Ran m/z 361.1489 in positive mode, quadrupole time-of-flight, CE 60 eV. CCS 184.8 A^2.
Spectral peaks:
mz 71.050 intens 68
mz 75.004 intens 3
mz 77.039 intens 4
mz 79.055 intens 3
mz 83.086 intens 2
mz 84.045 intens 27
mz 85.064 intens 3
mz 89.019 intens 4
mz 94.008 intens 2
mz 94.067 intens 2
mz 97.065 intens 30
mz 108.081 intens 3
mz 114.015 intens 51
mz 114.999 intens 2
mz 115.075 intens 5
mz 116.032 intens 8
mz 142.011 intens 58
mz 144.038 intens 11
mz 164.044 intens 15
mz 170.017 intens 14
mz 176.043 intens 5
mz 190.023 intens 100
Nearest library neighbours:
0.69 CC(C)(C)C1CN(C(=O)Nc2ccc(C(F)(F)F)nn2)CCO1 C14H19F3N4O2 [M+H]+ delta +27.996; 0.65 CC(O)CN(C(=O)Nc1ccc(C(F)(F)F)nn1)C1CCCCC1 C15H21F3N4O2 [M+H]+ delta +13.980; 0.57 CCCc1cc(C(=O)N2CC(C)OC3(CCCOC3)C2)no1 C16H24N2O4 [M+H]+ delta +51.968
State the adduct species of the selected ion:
[M+H]+
Formula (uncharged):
C15H19F3N4O3
Exercise: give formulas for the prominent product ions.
190.023 C6H3F3N3O+; 114.015 C5H2F2N+; 71.050 C4H7O+
2D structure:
CC1CN(C(=O)Nc2ccc(C(F)(F)F)nn2)CC2(CCOC2C)O1
Identity:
1,7-dimethyl-N-[6-(trifluoromethyl)pyridazin-3-yl]-2,6-dioxa-9-azaspiro[4.5]decane-9-carboxamide
